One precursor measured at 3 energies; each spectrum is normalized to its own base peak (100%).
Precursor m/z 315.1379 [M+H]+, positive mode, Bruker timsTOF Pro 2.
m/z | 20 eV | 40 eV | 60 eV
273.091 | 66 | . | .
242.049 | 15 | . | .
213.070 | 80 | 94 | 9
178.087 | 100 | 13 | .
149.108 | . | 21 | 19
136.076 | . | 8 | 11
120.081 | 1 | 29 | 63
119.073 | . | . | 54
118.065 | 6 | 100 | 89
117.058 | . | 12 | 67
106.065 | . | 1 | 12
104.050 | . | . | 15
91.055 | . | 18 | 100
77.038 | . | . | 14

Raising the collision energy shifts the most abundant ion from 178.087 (C10H12NO2+) to 91.055 (C7H7+).
Question: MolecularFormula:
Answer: C14H22N2O4S
Question: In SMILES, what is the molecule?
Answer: COC(=O)CNc1cc(S(=O)(=O)N(C)C(C)C)ccc1C
